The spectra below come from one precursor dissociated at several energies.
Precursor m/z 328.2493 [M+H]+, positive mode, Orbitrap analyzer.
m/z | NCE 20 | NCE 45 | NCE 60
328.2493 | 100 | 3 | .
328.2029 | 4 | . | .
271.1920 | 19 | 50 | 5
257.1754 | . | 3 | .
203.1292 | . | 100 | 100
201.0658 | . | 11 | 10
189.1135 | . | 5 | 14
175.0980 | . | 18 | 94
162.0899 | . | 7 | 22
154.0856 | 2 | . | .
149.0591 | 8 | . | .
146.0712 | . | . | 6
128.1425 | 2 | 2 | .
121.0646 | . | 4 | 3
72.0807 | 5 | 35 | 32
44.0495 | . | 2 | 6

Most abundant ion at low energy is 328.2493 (C19H30N5+); at high energy it is 203.1292 (C11H15N4+).
1. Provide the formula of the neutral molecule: C19H29N5
2. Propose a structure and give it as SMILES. Cc1c(C)n(C2CCCC2)c2ncnc(N3CCCN(C)CC3)c12
